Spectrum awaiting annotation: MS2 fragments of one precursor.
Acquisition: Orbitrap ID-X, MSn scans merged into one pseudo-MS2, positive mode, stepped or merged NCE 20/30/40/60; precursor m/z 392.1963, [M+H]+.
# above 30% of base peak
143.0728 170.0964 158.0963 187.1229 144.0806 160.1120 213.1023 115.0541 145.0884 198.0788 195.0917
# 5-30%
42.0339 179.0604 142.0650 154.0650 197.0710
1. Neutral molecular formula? C23H25N3O3
2. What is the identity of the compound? ETHYL 2-(4-{[(1-METHYL-1,3,4,6-TETRAHYDRO-5H-AZEPINO[5,4,3-CD]INDOL-5-YL)CARBONYL]AMINO}PHENYL)ACETATE
3. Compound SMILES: CCOC(=O)Cc1ccc(NC(=O)N2CCc3cn(C)c4cccc(c34)C2)cc1
